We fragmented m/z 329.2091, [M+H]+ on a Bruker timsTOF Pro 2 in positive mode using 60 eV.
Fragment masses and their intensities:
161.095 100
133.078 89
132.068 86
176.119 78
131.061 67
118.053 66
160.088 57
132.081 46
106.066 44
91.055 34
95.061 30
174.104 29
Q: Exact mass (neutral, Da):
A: 328.2012
Q: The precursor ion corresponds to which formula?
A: C17H25N6O+
Q: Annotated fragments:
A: 176.119 C10H14N3+, 160.088 C9H10N3+, 133.078 C8H9N2+, 132.068 C8H8N2+, 131.061 C8H7N2+, 118.053 C7H6N2+, 106.066 C7H8N+, 95.061 C5H7N2+
Q: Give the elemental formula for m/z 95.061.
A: C5H7N2+
Q: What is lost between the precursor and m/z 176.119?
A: C7H11N3O
Q: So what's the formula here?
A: C17H24N6O
Q: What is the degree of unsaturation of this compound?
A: 9
Q: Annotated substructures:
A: amide, aniline nitrogen, pyrrolidine, pyrazole
Q: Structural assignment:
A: CN(C)c1ccc(C2CCCN2C(=O)CCc2ccnn2C)nn1
